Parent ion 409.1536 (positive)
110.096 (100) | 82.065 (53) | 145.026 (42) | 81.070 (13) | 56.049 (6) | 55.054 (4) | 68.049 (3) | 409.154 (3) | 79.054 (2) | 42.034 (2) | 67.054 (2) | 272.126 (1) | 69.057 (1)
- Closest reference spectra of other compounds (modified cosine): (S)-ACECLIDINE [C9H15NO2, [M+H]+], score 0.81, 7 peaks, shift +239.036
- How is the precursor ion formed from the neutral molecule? [M+H]+
- Empirical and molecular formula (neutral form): C21H20F4N2O2
- Rings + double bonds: 11
- Canonical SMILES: O=C(OC1CN2CCC1CC2)N(Cc1cc(F)c(F)c(F)c1)c1cccc(F)c1
- Proposed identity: Tarafenacin
- MS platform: Orbitrap ID-X
- Collision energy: 45% (normalized)
